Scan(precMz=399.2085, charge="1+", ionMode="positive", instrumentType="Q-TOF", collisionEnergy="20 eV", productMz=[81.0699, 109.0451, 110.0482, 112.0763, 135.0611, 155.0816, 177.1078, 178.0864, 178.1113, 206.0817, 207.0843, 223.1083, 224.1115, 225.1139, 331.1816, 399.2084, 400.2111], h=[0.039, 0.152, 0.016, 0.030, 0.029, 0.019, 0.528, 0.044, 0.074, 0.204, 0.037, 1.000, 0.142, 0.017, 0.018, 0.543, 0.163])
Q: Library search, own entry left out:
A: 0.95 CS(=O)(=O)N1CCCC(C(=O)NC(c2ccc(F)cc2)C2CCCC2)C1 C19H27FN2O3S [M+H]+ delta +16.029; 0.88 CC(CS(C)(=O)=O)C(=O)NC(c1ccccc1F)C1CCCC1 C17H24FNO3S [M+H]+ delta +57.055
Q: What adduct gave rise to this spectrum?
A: [M+H]+
Q: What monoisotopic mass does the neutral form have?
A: 398.2006
Q: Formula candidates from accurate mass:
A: C10H26F4N8O4 (-0.2 ppm), C23H27FN2O3 (+1.6 ppm), C21H32FO4P (-2.5 ppm), C20H37Cl2FS (+8.8 ppm); 80 CHNOPSFCl formulas within 10 ppm
Q: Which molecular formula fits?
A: C23H27FN2O3
Q: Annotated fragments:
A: 223.1083 C11H15N2O3+, 206.0817 C11H12NO3+, 178.0864 C10H12NO2+, 177.1078 C12H14F+, 112.0763 C6H10NO+, 109.0451 C7H6F+, 81.0699 C6H9+
Q: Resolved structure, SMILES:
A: C1CN(C(=O)c2ccco2)CCC1C(=O)NC(c1ccccc1F)C1CCCC1
